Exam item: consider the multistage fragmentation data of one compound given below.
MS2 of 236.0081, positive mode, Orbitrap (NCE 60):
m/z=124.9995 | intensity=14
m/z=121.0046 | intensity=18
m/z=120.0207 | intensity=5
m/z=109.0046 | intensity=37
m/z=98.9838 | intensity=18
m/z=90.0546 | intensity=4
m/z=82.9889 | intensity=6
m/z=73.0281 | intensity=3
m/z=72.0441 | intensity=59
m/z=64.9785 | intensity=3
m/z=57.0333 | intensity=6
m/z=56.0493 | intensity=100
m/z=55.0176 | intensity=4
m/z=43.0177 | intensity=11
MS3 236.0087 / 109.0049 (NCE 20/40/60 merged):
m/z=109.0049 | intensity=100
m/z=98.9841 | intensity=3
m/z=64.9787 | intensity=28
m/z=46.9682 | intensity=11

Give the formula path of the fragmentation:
C3H12NO7P2+, minus CH6NO4P gives C2H6O3P+
1. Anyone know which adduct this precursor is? [M+H]+
2. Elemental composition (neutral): C3H11NO7P2
3. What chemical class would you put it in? Organic acids and derivatives > Organic phosphonic acids and derivatives > Bisphosphonates
4. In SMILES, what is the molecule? NCCC(O)(P(=O)(O)O)P(=O)(O)O
5. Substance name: Pamidronic acid
